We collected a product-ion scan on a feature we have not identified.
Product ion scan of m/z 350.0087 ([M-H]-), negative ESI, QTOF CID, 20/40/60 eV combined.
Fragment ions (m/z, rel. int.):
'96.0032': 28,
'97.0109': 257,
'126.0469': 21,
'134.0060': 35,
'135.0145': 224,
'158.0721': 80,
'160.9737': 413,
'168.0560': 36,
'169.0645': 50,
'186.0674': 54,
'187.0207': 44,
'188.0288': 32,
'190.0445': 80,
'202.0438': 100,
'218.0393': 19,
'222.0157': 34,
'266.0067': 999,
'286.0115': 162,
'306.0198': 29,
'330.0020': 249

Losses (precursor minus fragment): FH (hydrogen fluoride) to 330.0020
Formula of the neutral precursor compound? C11H11F2N3O4S2
Tentative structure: Cc1[nH]nc(C(F)F)c1NS(=O)(=O)c1cc(C(=O)O)sc1C
